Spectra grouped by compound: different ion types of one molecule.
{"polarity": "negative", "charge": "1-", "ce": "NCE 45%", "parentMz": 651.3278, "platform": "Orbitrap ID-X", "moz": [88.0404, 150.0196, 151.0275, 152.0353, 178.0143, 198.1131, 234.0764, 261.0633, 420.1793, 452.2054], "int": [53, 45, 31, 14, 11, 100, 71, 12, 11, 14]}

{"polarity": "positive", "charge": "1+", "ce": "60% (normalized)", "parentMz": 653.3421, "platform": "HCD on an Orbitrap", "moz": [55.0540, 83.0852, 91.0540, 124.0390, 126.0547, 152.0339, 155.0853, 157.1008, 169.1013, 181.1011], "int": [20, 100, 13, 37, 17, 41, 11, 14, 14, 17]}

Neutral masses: 652.3351 from 651.3278 as [M-H]-, 652.3348 from 653.3421 as [M+H]+.
1. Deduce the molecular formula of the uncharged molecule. C36H48N2O9
2. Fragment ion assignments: from the [M-H]- precursor, 452.2054 C26H30NO6-; 198.1131 C10H16NO3-; 88.0404 C3H6NO2-
3. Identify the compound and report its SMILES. COC1C=CC=CC=CCC(OC(=O)C(C)NC(=O)C2CCCCC2)C(C)C(O)C(C)=CCCC2=C(O)C(=O)C=C(NC(=O)C1)C2=O
4. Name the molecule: Hydroxymycotrienin A
